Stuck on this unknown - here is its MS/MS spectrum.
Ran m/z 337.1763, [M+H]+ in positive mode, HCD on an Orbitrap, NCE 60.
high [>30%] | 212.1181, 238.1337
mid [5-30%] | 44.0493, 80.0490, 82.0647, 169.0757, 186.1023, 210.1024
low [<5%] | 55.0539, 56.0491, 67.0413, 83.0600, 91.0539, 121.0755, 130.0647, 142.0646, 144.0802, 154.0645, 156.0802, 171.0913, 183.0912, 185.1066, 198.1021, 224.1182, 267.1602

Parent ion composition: C18H21N6O+. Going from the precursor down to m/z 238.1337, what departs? C3H5N3O. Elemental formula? C18H20N6O. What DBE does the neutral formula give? 12. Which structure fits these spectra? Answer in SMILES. Cc1ccccc1-c1ccc(N2CCN(Cc3nnco3)CC2)nn1.
